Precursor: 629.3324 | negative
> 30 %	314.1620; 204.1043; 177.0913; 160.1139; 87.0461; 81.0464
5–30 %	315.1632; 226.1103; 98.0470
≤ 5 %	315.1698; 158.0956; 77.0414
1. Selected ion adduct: [2M-H]-
2. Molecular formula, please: C16H21N5O2
3. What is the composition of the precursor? C32H41N10O4-
4. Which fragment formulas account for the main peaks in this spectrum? 314.1620 C16H20N5O2-; 204.1043 C12H14NO2-; 87.0461 C4H7O2-
5. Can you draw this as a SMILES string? CC(C)(C(=O)O)C(NCc1nnnn1C1CC1)c1ccccc1
6. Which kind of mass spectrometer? Bruker timsTOF Pro 2
7. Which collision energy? 60 eV
8. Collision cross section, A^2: 248.2
